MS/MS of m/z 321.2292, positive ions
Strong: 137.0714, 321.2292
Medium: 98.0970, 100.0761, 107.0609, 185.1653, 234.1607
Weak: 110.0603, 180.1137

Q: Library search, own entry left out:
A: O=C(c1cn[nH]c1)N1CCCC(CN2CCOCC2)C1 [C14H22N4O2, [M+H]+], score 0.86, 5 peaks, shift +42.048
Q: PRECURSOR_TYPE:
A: [M+H]+
Q: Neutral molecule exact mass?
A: 320.2212
Q: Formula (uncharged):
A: C17H28N4O2
Q: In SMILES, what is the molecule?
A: C1CC(CN2CCOCC2)CN(Cc2n[nH]c3c2COCC3)C1
Q: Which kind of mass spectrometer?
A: Bruker timsTOF Pro 2
Q: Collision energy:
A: stepped 20/40/60 eV
Q: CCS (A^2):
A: 174.8
